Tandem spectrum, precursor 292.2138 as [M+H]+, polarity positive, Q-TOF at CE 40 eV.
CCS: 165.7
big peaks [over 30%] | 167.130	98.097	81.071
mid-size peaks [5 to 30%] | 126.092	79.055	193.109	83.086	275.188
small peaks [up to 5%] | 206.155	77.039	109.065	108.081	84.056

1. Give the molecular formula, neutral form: C15H25N5O
2. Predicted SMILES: NC1CCCC(C(=O)N2CCCC(Cn3cncn3)C2)C1
